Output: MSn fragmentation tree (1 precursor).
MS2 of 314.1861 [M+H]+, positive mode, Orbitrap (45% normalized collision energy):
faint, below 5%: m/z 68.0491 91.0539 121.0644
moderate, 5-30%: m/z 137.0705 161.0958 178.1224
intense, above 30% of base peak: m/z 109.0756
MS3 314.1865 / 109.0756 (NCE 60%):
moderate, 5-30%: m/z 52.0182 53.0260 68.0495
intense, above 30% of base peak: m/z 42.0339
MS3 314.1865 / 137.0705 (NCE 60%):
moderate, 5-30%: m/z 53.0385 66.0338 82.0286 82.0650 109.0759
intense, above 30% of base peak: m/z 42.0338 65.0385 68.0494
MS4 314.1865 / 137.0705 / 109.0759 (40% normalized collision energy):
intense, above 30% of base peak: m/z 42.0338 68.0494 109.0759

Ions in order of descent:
C18H24N3O2+, minus C12H15NO2 gives C6H9N2+
C18H24N3O2+, minus C11H15NO gives C7H9N2O+, minus CO gives C6H9N2+
What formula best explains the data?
C18H23N3O2
Assigned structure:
COc1ccc(C2CCN(C(=O)Cc3c(C)n[nH]c3C)C2)cc1
